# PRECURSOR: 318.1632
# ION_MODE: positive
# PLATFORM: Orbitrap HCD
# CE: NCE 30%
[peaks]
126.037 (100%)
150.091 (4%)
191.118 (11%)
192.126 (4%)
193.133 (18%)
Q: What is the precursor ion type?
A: [M+H]+
Q: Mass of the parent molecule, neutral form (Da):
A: 317.1562
Q: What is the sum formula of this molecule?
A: C17H23N3OS
Q: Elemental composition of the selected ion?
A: C17H24N3OS+
Q: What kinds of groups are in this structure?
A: methoxy; tertiary amine; aniline nitrogen; benzene ring; piperazine; thiazole
Q: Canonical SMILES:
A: COc1ccccc1N1CCN(Cc2sc(C)nc2C)CC1
Q: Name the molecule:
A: 1-[(2,4-dimethyl-1,3-thiazol-5-yl)methyl]-4-(2-methoxyphenyl)piperazine
